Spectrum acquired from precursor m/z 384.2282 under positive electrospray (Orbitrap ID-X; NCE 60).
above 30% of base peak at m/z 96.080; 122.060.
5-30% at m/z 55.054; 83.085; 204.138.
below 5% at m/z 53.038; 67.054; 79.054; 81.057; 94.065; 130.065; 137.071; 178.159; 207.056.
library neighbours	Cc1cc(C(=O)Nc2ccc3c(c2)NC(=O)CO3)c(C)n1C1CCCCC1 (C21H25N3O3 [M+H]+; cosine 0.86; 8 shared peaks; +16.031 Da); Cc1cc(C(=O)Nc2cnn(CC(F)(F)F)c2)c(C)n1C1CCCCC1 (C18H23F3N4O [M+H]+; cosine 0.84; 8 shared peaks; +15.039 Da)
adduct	[M+H]+
formula	C22H29N3O3
fragments	204.138 C13H18NO+, 122.060 C7H8NO+, 96.080 C6H10N+, 83.085 C6H11+, 55.054 C4H7+
rdbe	10
groups	amide; methoxy; benzene ring
smiles	COc1cc(NC(=O)c2cc(C)n(C3CCCCC3)c2C)ccc1NC(C)=O
